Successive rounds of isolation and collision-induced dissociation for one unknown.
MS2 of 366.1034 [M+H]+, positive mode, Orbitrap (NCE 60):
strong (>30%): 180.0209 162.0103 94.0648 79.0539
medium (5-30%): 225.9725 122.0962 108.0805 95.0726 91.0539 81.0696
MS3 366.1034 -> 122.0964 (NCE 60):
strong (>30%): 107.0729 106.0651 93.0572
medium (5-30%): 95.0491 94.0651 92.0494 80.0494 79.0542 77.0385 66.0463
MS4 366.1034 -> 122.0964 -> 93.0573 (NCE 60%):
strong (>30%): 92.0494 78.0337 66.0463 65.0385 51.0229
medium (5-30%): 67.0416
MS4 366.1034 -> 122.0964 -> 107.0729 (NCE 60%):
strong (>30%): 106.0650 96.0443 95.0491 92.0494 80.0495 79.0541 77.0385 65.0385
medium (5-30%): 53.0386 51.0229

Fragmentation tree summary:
C17H21ClN3O2S+ -(C9H9ClN2O2S)-> C8H12N+ -(C2H5)-> C6H7N+
C17H21ClN3O2S+ -(C9H9ClN2O2S)-> C8H12N+ -(CH3)-> C7H9N+
Which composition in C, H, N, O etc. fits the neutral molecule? C17H20ClN3O2S
Identify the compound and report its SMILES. NCC1CN(S(=O)(=O)c2cccc3c(Cl)ccnc23)C2(CCC2)C1
